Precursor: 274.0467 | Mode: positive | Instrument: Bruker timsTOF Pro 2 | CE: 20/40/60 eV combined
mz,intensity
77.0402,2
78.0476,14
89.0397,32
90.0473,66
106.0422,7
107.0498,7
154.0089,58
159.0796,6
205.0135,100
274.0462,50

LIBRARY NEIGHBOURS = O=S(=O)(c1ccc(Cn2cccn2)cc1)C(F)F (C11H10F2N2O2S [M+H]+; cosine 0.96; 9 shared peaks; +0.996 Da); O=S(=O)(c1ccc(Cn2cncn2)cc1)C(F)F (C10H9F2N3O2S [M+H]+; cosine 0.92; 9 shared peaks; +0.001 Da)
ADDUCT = [M+H]+
CANDIDATE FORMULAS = C9H8FN3O6 (-1.1 ppm), C11H12ClNO5 (-3.6 ppm), C10H9F2N3O2S (+3.9 ppm); 37 CHNOPSFCl formulas within 10 ppm
FORMULA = C10H9F2N3O2S
RDBE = 7
GROUPS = sulfone, benzene ring
SMILES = O=S(=O)(c1ccc(Cn2ccnn2)cc1)C(F)F
NAME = 1-[(4-difluoromethanesulfonylphenyl)methyl]-1H-1,2,3-triazole
